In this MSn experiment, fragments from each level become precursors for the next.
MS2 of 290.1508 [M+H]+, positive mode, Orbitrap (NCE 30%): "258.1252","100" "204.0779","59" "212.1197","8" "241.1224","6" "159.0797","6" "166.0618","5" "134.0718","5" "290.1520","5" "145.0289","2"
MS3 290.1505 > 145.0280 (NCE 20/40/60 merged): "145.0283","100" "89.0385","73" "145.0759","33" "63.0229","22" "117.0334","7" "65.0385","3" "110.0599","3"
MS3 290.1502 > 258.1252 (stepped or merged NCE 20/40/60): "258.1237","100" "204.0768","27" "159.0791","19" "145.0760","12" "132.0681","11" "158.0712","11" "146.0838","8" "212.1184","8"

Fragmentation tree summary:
C15H20N3O3+ -(CH4O)-> C14H16N3O2+
formula: C15H19N3O3
smiles: COC1C2CC3CN(c4ncc(C)cc4[N+](=O)[O-])C1C3C2
